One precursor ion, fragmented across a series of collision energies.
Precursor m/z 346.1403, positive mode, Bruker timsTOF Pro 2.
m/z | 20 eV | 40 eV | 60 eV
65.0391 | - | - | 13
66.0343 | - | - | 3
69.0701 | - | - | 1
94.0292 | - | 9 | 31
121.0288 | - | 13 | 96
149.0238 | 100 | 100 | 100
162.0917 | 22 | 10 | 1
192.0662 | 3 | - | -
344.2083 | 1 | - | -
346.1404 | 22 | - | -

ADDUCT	[M+H]+
FRAGMENTS	162.0917 C10H12NO+, 149.0238 C8H5O3+, 121.0288 C7H5O2+, 94.0292 C5H4NO+, 65.0391 C5H5+
FORMULA	C17H19N3O5
NAME	4-(1,3-dioxaindane-5-carbonyl)-2-[5-(propan-2-yl)-1,3,4-oxadiazol-2-yl]morpholine
SMILES	CC(C)c1nnc(C2CN(C(=O)c3ccc4c(c3)OCO4)CCO2)o1
